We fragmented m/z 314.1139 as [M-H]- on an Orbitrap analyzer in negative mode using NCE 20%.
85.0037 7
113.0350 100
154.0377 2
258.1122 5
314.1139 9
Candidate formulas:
C11H17F4N3O3 (+1.8 ppm), C16H17N3O4 (-2.3 ppm), C7H16F3N9S (+3.3 ppm), C9H22FN5O2S2 (+4.1 ppm), C9H17N9O2S (-4.5 ppm); 20 CHNOPSFCl formulas within 5 ppm
Which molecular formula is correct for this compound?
C16H17N3O4
Best-matching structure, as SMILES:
CCOC(=O)C1=NNC2C(=O)N(c3cc(C)ccc3C)C(=O)C12
Identified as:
ethyl 5-(2,5-dimethylphenyl)-4,6-dioxo-1,3a,4,5,6,6a-hexahydropyrrolo[3,4-c]pyrazole-3-carboxylate
